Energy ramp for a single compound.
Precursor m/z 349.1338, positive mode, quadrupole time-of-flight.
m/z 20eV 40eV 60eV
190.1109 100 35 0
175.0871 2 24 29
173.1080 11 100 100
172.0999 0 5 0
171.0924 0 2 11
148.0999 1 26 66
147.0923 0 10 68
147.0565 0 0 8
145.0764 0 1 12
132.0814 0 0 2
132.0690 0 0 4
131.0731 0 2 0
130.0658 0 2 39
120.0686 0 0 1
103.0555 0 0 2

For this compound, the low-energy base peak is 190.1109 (C11H14N2O+) and the high-energy base peak is 173.1080 (C11H13N2+).
ADDUCT	[M+H]+
FORMULA	C16H20N4O3S
SMILES	CCn1cc(S(=O)(=O)N2CCCc3cccc(NC(C)=O)c32)cn1
